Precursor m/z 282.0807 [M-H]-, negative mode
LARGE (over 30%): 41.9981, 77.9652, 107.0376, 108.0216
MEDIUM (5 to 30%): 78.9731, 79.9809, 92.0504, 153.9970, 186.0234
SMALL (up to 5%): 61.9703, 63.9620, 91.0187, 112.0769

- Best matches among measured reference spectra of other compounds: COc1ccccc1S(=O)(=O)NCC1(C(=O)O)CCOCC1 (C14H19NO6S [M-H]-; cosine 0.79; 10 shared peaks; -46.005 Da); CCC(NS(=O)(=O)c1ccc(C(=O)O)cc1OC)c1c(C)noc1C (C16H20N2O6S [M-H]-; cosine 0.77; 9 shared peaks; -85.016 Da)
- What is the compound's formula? C13H17NO4S
- Elemental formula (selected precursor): C13H16NO4S-
- Structure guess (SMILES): COc1ccccc1S(=O)(=O)NC(=O)C1CC1(C)C
- Instrument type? Orbitrap ID-X
- Collision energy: NCE 60%
